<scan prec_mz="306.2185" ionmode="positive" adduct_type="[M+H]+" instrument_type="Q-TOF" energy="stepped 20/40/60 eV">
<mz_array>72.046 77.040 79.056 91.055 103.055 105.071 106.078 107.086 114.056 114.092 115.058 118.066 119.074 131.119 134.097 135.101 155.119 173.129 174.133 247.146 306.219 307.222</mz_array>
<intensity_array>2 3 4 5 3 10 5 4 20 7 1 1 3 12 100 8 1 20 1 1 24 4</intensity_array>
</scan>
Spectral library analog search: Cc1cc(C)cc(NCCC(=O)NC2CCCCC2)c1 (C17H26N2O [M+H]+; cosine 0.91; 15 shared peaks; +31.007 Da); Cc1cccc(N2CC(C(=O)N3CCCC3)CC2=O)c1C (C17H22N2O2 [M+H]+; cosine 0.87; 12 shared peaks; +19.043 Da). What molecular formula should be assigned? C17H27N3O2. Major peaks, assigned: 173.129 C8H17N2O2+; 134.097 C9H12N+; 131.119 C6H15N2O+; 114.056 C5H8NO2+; 105.071 C8H9+. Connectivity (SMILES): Cc1cc(C)cc(NCCC(=O)NCCC(=O)NC(C)C)c1. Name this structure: 3-[(3,5-dimethylphenyl)amino]-N-{2-[(propan-2-yl)carbamoyl]ethyl}propanamide.
